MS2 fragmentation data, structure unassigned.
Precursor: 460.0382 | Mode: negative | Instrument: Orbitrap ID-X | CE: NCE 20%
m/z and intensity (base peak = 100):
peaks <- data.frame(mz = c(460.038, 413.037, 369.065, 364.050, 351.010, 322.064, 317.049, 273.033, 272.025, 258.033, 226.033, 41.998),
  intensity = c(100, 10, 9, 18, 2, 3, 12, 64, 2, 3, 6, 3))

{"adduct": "[M-H]-", "fragments": "413.037 C18H13N4O4S2-, 41.998 CNO-", "diagnostic_ions": "41.998 = cyanate", "formula": "C18H15N5O6S2", "rdbe": "14", "groups": "amide; methoxy; aniline nitrogen; nitro; sulfonamide; benzene ring; thiophene", "smiles": "COc1nccnc1NS(=O)(=O)c1ccc(NC(=O)C=Cc2ccc([N+](=O)[O-])s2)cc1", "name": "Necrosulfonamide"}
